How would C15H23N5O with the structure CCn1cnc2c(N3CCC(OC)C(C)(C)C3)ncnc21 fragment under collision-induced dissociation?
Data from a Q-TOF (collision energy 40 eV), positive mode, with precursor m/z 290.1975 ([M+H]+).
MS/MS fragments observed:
```
* 148.062;346
* 176.093;999
* 188.094;108
* 202.109;119
* 216.125;301
* 230.140;194
* 258.172;224
* 290.198;124
```
Ion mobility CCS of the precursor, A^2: 168.7
